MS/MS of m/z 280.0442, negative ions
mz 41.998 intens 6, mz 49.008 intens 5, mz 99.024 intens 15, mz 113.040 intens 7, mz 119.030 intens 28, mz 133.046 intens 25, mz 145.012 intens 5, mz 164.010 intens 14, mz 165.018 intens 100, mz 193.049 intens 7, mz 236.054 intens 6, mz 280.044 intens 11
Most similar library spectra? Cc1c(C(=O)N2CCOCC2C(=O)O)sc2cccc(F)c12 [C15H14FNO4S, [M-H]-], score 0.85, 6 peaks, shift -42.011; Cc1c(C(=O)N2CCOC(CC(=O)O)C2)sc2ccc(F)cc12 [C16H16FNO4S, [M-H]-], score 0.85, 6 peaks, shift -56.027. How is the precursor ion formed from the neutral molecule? [M-H]-. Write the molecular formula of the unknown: C13H12FNO3S. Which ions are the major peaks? 236.054 C12H11FNOS-, 165.018 C9H6FS-, 164.010 C9H5FS-, 145.012 C9H5S-, 41.998 CNO-. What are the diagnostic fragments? 41.998 = cyanate. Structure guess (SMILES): Cc1c(C(=O)NC(C)C(=O)O)sc2ccc(F)cc12. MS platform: Orbitrap ID-X, MSn scans merged into one pseudo-MS2. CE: merged NCE 20/30/40/60.
